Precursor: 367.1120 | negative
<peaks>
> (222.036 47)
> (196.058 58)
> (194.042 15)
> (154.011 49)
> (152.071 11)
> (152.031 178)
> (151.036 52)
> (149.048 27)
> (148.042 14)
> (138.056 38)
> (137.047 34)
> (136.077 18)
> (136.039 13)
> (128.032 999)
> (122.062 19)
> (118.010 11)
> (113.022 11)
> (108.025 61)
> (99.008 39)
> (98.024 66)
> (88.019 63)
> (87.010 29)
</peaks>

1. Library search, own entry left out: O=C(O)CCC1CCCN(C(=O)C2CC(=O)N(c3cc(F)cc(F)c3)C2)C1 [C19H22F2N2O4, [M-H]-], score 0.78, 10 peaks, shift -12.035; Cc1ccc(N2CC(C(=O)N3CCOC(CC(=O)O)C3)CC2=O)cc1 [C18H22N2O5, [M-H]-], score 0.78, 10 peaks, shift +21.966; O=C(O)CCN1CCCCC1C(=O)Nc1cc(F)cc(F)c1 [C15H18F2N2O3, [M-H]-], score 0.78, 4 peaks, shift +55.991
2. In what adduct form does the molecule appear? [M-H]-
3. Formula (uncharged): C17H18F2N2O5
4. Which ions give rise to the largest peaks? 152.031 C8H4F2N-; 128.032 C6H4F2N-; 108.025 C6H3FN-; 98.024 C4H4NO2-; 88.019 C6H2N-
5. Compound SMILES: O=C(O)CC1CN(C(=O)C2CC(=O)N(c3cc(F)cc(F)c3)C2)CCO1
6. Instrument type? Bruker timsTOF Pro 2
7. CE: 60 eV
8. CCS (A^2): 191.7
